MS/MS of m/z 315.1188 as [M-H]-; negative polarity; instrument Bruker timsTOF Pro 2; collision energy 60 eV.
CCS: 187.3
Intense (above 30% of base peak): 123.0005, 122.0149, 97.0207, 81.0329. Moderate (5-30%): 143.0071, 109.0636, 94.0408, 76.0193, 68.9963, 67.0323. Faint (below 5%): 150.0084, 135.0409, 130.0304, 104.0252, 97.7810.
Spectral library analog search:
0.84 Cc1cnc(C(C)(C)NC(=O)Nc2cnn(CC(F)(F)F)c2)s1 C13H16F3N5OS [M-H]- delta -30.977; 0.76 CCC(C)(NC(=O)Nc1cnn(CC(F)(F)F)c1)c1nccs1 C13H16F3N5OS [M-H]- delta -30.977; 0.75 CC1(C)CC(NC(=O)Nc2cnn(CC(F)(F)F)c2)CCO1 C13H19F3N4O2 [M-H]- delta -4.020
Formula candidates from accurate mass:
C8H21ClN6O5 (-0.4 ppm), C12H15F3N6O (+0.4 ppm), C12H20F4N2OS (+8.9 ppm); 52 CHNOPSFCl formulas within 10 ppm
Elemental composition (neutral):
C12H15F3N6O
Major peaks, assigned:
122.0149 C5HFN3-, 94.0408 C4H4N3-, 68.9963 CF3-
Top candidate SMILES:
Cc1nn(C)c(C)c1NC(=O)Nc1cnn(CC(F)(F)F)c1
